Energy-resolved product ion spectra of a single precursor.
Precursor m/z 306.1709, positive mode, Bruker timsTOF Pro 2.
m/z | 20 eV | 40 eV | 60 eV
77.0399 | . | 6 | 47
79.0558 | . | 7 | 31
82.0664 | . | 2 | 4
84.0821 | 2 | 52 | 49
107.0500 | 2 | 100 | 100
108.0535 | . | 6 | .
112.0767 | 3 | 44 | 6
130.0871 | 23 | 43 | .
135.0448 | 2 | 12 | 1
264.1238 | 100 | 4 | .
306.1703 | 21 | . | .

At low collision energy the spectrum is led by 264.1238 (C14H18NO4+); at high energy, 107.0500 (C7H7O+) takes over.
{"adduct": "[M+H]+", "fragments": "264.1238 C14H18NO4+; 135.0448 C8H7O2+; 130.0871 C6H12NO2+; 112.0767 C6H10NO+; 107.0500 C7H7O+; 84.0821 C5H10N+; 79.0558 C6H7+; 77.0399 C6H5+", "formula": "C17H23NO4", "name": "3-methyl-1-{2-[2-(propan-2-yloxy)phenyl]acetyl}pyrrolidine-3-carboxylic acid", "smiles": "CC(C)Oc1ccccc1CC(=O)N1CCC(C)(C(=O)O)C1"}
